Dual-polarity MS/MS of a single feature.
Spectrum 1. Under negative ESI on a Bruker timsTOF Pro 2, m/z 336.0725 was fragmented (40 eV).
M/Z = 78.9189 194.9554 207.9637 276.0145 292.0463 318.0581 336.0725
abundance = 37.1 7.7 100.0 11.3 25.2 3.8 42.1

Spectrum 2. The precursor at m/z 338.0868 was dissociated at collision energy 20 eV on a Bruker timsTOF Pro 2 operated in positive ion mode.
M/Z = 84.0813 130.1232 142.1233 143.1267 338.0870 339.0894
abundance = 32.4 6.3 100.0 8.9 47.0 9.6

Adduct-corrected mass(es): 337.0798 from 336.0725 as [M-H]-; 337.0795 from 338.0868 as [M+H]+.
Composition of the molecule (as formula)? C15H20BrN3O
What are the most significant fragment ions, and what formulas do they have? from the [M+H]+ precursor, 142.1233 C8H16NO+; 130.1232 C7H16NO+; 84.0813 C5H10N+
What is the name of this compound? 1-{1-[(5-bromo-1H-1,3-benzodiazol-2-yl)methyl]pyrrolidin-2-yl}propan-2-ol
What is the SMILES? [nH]1c(CN2CCCC2CC(C)O)nc2cc(Br)ccc12
